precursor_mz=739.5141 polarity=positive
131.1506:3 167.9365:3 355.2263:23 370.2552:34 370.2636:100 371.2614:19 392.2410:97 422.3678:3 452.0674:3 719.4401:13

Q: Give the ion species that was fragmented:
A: [2M+H]+
Q: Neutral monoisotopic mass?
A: 369.2529
Q: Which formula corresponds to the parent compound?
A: C21H31N5O
Q: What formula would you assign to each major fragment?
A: 370.2636 C21H32N5O+
Q: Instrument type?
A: Bruker timsTOF Pro 2
Q: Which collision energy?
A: 20 eV
Q: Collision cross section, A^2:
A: 269.4
